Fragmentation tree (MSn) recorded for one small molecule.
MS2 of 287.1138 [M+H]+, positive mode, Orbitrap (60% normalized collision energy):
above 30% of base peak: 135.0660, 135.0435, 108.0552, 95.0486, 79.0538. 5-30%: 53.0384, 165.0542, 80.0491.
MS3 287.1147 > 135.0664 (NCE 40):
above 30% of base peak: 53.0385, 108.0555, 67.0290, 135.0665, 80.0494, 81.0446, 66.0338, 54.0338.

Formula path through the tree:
C14H15N4O3+ -(C8H8O3)-> C6H7N4+
{"formula": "C14H14N4O3", "smiles": "COc1cc2c(cc1CNc1n[nH]c(C)c1C#N)OCO2"}
